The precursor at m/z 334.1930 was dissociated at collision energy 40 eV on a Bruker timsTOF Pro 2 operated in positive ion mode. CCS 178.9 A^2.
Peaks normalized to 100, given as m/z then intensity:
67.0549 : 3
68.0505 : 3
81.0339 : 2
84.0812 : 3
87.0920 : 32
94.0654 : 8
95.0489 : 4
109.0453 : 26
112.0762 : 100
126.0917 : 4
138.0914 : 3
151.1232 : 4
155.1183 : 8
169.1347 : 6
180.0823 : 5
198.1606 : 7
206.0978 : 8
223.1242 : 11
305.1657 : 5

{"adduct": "[M+H]+", "precursor_ion": "C18H25FN3O2+", "diagnostic_ions": "109.0453 = fluorobenzyl", "formula": "C18H24FN3O2", "smiles": "O=C1CCC(N2CCN(C(=O)Cc3cccc(F)c3)CC2)CCN1"}
